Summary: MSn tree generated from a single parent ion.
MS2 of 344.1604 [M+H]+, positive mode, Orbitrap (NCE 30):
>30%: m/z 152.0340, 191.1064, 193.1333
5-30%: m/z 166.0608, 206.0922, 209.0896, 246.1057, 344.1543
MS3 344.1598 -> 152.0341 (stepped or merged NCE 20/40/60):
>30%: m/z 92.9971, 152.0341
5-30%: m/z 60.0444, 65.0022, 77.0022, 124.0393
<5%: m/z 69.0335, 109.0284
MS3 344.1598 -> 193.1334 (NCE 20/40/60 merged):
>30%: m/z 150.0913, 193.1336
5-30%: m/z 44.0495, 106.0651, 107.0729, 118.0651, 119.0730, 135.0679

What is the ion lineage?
C18H22N3O4+ -(C11H16N2O)-> C7H6NO3+
C18H22N3O4+ -(C7H5NO3)-> C11H17N2O+
- Formula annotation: C18H21N3O4
- Proposed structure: COc1cccc(N2CCN(C(=O)c3c[nH]c(=O)cc3OC)CC2)c1
